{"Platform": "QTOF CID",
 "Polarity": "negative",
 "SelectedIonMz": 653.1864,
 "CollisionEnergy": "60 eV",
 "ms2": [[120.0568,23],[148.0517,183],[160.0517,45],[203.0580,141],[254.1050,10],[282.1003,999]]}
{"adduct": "[2M-H]-", "neutral_mass": "327.0968", "formula": "C15H13N5O4", "smiles": "O=C(O)c1cccc(C(=O)NCCc2nnc(-c3ccco3)[nH]2)n1"}
